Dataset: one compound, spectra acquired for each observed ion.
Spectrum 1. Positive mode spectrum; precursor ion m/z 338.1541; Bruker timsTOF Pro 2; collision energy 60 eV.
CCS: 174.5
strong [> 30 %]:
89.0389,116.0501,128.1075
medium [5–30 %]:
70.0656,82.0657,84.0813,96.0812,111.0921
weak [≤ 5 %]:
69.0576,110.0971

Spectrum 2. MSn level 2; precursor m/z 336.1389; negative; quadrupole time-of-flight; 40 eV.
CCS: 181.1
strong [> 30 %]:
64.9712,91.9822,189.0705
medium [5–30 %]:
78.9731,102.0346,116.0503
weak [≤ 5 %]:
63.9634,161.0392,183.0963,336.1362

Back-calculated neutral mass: 337.1468 from 338.1541 as [M+H]+; 337.1462 from 336.1389 as [M-H]-.
FORMULA	C16H23N3O3S
FRAGMENTS	from the [M-H]- precursor, 189.0705 C7H13N2O2S-, 116.0503 C8H6N-, 102.0346 C7H4N-, 91.9822 CH2NO2S-, 64.9712 HO2S-
SMILES	COCCN1CCCC1CNS(=O)(=O)Cc1cccc(C#N)c1
